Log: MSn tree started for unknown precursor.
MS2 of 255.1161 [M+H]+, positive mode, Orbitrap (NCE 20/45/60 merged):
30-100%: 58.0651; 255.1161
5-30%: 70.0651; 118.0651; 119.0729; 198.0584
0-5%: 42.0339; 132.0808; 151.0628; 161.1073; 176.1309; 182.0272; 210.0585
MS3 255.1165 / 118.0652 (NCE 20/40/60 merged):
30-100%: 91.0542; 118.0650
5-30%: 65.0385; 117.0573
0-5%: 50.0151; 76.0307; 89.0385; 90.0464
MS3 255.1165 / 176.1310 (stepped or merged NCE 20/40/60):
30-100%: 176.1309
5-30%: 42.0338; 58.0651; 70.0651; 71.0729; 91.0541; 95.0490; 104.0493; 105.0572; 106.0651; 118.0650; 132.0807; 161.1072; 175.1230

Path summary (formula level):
C12H19N2O2S+, minus C4H11NO2S gives C8H8N+
C12H19N2O2S+, minus CH3O2S gives C11H16N2+
Deduce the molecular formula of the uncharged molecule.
C12H18N2O2S
Annotation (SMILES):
CN1CCN(c2ccc(S(C)(=O)=O)cc2)CC1
